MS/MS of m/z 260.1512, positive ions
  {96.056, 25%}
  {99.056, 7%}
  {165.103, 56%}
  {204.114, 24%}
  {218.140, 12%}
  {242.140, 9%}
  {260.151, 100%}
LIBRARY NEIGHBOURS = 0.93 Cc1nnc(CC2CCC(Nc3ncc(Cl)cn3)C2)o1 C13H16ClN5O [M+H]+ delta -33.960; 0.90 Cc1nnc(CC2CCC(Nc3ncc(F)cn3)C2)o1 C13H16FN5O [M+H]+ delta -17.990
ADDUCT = [M+H]+
NEUTRAL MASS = 259.1433
CANDIDATE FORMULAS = C10H18FN5O2 (-2.0 ppm), C13H17N5O (+2.4 ppm), C12H22ClN3O (-4.7 ppm); 8 CHNOPSFCl formulas within 10 ppm
FORMULA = C13H17N5O
NEUTRAL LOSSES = H2O (water) to 242.140
GROUPS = pyrimidine
SMILES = C1(Nc2ncccn2)CCC(Cc2nnc(C)o2)C1
INSTRUMENT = Bruker timsTOF Pro 2
COLLISION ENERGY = 20 eV
CCS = 155.5
